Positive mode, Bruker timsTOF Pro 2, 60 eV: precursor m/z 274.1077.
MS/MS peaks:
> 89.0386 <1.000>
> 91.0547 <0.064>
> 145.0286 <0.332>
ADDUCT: [M+H]+
FORMULA: C15H15NO4
GROUPS: carboxylic acid, amide, benzene ring, furan
SMILES: O=C(NC1CCC(C(=O)O)C1)c1cc2ccccc2o1
NAME: 3-(1-benzofuran-2-amido)cyclopentane-1-carboxylic acid
